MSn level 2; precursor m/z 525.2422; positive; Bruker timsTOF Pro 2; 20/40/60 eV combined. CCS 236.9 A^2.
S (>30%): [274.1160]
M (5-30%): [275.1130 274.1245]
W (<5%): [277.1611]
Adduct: [2M+Na]+
Formula: C12H17N3O3
Fragments: 274.1160 C12H17N3NaO3+
